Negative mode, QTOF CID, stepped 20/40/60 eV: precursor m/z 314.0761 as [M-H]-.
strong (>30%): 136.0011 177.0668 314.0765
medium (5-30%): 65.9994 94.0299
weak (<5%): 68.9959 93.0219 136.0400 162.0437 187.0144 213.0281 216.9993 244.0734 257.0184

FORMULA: C13H12F3N3O3
GROUPS: amide; pyridine; trifluoromethyl
SMILES: CC(C)(NC(=O)c1cncc(O)c1)c1cc(C(F)(F)F)on1
